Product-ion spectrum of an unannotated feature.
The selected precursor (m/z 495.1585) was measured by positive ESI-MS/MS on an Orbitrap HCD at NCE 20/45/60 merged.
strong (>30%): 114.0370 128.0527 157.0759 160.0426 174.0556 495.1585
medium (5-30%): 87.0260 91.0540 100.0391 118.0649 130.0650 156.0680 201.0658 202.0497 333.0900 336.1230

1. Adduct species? [M+H]+
2. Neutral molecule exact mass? 494.1512
3. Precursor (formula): C26H27N2O6S+
4. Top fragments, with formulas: 174.0556 C10H8NO2+; 160.0426 C6H10NO2S+; 157.0759 C10H9N2+; 128.0527 C6H10NS+; 118.0649 C8H8N+; 114.0370 C5H8NS+; 100.0391 C4H6NO2+; 87.0260 C4H7S+
5. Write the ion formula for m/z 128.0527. C6H10NS+
6. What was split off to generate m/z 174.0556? C16H19NO4S
7. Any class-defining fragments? 91.0540 = benzyl/tropylium
8. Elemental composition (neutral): C26H26N2O6S
9. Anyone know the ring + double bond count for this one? 15
10. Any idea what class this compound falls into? Organic acids and derivatives > Carboxylic acids and derivatives > Amino acids, peptides, and analogues
11. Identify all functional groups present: carboxylic acid, ester, amide, lactam, thioether, benzene ring
12. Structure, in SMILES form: CC1(C)SC2C(NC(=O)C(C(=O)Oc3ccc4c(c3)CCC4)c3ccccc3)C(=O)N2C1C(=O)O
13. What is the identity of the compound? Carindacillin
